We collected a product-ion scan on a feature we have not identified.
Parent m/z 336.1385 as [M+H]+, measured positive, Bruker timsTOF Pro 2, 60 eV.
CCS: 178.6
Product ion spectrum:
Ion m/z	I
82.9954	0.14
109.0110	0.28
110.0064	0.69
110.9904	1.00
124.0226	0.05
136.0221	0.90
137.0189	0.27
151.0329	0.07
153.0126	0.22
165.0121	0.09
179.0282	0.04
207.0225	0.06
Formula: C16H21N3O3S
Smiles: CCN(CC1CCOC1)C(=O)CCc1nnc(-c2ccsc2)o1
Name: N-ethyl-N-[(oxolan-3-yl)methyl]-3-[5-(thiophen-3-yl)-1,3,4-oxadiazol-2-yl]propanamide
